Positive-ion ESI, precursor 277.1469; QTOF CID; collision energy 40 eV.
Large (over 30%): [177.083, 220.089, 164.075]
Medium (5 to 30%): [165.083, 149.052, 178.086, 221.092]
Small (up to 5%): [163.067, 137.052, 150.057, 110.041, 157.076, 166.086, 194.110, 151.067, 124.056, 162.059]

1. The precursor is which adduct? [M+H]+
2. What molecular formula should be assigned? C14H17FN4O
3. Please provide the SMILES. Cn1c(CCNC(=O)NC2CC2)nc2c(F)cccc21
